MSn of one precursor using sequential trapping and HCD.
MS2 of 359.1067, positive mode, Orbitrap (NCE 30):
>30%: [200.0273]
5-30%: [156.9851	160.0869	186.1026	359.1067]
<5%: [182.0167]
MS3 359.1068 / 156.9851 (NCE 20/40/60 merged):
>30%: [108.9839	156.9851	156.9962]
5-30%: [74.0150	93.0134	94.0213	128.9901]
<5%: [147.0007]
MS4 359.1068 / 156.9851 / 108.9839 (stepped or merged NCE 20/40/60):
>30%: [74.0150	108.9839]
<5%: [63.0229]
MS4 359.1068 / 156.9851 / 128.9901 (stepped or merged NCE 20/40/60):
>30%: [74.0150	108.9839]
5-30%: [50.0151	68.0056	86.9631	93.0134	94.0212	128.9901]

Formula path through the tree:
C18H17ClFN4O+, minus C11H14N4 gives C7H3ClFO+, minus CHFO gives C6H2Cl+
C18H17ClFN4O+, minus C11H14N4 gives C7H3ClFO+, minus CO gives C6H3ClF+
{"adduct": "[M+H]+", "formula": "C18H16ClFN4O", "smiles": "c1(C)cc(-c2cccnc2)nn1CCNC(=O)c1c(F)cccc1Cl"}
